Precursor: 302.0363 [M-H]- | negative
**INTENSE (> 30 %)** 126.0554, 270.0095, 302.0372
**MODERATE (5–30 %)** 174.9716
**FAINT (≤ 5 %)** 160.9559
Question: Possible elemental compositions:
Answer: C13H15Cl2NO3 (+2.2 ppm), C19H10ClNO (-5.0 ppm), C9H10F5N3OS (-9.6 ppm); 58 CHNOPSFCl formulas within 10 ppm
Question: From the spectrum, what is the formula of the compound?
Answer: C13H15Cl2NO3
Question: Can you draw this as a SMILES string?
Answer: COc1cc(Cl)c(Cl)cc1C(=O)NC1CCCC1O
Question: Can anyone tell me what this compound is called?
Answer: 4,5-dichloro-N-[(1S,2S)-2-hydroxycyclopentyl]-2-methoxybenzamide
Question: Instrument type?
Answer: Bruker timsTOF Pro 2
Question: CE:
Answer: 20/40 eV combined
Question: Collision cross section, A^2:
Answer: 166.7
